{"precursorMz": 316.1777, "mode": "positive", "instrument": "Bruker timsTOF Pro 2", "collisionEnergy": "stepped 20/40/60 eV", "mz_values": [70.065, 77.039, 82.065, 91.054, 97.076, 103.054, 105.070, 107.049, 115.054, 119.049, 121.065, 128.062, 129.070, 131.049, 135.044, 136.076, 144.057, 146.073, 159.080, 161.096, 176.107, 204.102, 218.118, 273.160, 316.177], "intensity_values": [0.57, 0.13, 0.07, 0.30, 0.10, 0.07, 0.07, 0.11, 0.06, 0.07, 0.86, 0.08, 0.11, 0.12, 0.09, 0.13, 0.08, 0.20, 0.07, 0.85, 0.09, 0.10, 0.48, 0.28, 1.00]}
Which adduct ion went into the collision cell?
[M+H]+
Molecular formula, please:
C16H21N5O2
Please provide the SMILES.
CCc1nnnn1CC(=O)N1CCCC1c1ccc(OC)cc1
